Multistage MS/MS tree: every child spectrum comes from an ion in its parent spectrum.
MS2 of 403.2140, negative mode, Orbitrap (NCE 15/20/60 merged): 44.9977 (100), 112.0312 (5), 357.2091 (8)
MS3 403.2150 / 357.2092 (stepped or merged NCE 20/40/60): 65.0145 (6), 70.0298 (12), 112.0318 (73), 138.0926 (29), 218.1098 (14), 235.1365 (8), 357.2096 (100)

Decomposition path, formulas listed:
C21H28FN4O3-, minus CH2O2 gives C20H26FN4O-
Adduct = [M+HCOO]-
Formula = C20H27FN4O
Smiles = O=C(NC12CCCC1N(c1cc(F)ncn1)CCC2)C1CC2CCCC21
